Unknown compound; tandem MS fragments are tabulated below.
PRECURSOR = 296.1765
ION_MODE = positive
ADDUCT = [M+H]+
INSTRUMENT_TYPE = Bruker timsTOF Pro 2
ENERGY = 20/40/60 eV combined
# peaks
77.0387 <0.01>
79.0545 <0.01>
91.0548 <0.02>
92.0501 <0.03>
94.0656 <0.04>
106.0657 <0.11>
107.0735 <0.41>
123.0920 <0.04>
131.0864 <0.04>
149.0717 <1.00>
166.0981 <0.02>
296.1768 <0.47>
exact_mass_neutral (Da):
295.1685
Which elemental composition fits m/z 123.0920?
C7H11N2+
Candidate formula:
C18H21N3O
Unsaturation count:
10
Structure, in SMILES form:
Cc1ccc(CNC(=O)NC2(C)Cc3ccccc3C2)cn1
